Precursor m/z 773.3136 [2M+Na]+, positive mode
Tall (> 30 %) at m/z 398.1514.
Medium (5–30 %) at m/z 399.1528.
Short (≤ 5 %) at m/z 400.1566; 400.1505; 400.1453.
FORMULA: C19H25N3O3S
INSTRUMENT: Bruker timsTOF Pro 2
COLLISION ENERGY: 40 eV
CCS: 283.4
